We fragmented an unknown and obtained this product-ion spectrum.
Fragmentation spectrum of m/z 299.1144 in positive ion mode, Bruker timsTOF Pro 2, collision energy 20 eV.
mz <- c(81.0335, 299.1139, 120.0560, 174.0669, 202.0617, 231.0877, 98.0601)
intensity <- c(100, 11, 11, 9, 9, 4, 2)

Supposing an [M+H]+ ion, M works out to 299.1144 - 1.0073 = 298.1071 Da.
10 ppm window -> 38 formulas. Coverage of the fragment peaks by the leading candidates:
C15H14N4O3 +1.8 ppm, 100%
C13H19N2O4P -3.8 ppm, 100%
C14H19ClN2O3 -4.3 ppm, 100%
Coverage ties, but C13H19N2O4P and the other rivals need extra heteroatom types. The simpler C15H14N4O3 is right (+1.8 ppm; RDBE 11).
Observed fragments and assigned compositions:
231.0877 C11H11N4O2+, loss of C4H4O
202.0617 C10H8N3O2+, loss of C5H7NO
174.0669 C9H8N3O+, loss of C6H7NO2
120.0560 C6H6N3+, loss of C9H9NO3
81.0335 C5H5O+, loss of C10H10N4O2
Annotation: O=C(CCc1nc(-c2ccccn2)no1)NCc1ccco1, C15H14N4O3
